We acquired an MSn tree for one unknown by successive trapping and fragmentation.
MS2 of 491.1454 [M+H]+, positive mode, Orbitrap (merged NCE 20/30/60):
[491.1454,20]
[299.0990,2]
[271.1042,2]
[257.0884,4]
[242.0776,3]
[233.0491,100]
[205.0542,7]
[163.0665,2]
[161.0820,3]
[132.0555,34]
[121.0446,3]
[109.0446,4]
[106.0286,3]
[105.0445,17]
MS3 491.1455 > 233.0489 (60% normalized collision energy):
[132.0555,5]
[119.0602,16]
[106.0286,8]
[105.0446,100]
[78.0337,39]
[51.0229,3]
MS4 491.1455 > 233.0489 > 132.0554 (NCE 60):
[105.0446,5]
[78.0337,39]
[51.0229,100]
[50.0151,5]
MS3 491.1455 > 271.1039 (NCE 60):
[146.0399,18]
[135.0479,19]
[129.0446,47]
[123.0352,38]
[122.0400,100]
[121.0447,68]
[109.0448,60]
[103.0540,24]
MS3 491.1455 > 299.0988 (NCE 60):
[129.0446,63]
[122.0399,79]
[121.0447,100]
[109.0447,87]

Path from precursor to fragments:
C25H21F2N6OS+ -(C15H12F2N2)-> C10H9N4OS+
C25H21F2N6OS+ -(C9H8N4OS)-> C16H13F2N2+
C25H21F2N6OS+ -(C8H8N4S)-> C17H13F2N2O+
What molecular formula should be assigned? C25H20F2N6OS. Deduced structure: C(=O)(CSc1nnc(-c2ccncc2)n1C)N1N=C(c2ccc(F)cc2)CC1c1ccc(F)cc1.
